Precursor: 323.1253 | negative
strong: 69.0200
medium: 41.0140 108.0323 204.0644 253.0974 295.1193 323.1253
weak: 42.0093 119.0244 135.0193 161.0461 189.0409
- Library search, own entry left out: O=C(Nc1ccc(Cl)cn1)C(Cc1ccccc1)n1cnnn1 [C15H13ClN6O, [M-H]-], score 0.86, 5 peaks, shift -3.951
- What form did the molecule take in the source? [M-H]-
- Formula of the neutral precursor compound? C16H16N6O2
- What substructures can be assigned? amide; methoxy; benzene ring; pyridine
- Best-matching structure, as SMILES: COc1ncccc1NC(=O)C(Cc1ccccc1)n1cnnn1
- Instrument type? Orbitrap ID-X
- Which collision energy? NCE 15/20/60 merged
